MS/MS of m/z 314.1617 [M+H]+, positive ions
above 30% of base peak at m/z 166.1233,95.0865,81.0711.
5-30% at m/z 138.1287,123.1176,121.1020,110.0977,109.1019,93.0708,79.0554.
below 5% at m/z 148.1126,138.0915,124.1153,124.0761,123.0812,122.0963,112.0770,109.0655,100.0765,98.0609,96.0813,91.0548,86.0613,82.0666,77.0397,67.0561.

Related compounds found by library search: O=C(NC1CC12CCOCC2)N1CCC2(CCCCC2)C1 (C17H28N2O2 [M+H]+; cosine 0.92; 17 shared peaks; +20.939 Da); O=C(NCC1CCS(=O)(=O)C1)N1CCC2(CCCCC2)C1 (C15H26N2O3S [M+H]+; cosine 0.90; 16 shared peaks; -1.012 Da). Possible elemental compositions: C16H19N5O2 (+1.8 ppm), C13H20FN5O3 (-1.9 ppm), C12H27NO6S (-4.7 ppm), C10H21F2N5O4 (-5.5 ppm); 28 CHNOPSFCl formulas within 10 ppm. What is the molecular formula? C16H19N5O2. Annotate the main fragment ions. 166.1233 C10H16NO+, 95.0865 C7H11+, 81.0711 C6H9+. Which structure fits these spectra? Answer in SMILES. O=C(c1nc(-c2cnccn2)no1)N1CCC(C2CCC2)CC1. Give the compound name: 2-[5-(4-cyclobutylpiperidine-1-carbonyl)-1,2,4-oxadiazol-3-yl]pyrazine. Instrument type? Bruker timsTOF Pro 2. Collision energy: 40 eV. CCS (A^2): 180.5.
